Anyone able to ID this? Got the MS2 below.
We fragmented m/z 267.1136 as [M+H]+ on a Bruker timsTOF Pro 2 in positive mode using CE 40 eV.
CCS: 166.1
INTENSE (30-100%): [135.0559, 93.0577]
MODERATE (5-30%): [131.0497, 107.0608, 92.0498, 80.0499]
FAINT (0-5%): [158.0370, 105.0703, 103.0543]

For [M+H]+ the neutral molecule weighs 267.1136 - 1.0073 = 266.1063.
Filtering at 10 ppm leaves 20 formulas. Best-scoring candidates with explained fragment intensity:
C13H15FN2O3 -1.3 ppm, 100%
C7H16FN6O2P +2.6 ppm, 56%
C16H14N2O2 +3.0 ppm, 100%
C9H11FN8O +8.8 ppm, 99%
C13H18N2O2S -9.7 ppm, 100%
Rather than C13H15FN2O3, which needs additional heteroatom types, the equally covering C16H14N2O2 is selected (+3.0 ppm, RDBE 11).
Diagnostic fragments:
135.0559 C7H7N2O+, loss of C9H8O
131.0497 C9H7O+, loss of C7H8N2O
107.0608 C6H7N2+, loss of C10H8O2
105.0703 C8H9+, loss of C8H6N2O2
103.0543 C8H7+, loss of C8H8N2O2
93.0577 C6H7N+, loss of C10H8NO2
92.0498 C6H6N+, loss of C10H9NO2
80.0499 C5H6N+, loss of C11H9NO2
Fragment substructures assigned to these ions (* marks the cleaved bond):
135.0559 *C(=O)NCc1ccncc1
131.0497 *Cc1cc2ccccc2o1
107.0608 *NCc1ccncc1
93.0577 *Cc1ccncc1
Compound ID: 2-(1-benzofuran-2-yl)-N-[(pyridin-4-yl)methyl]acetamide; molecular formula C16H14N2O2; SMILES O=C(Cc1cc2ccccc2o1)NCc1ccncc1
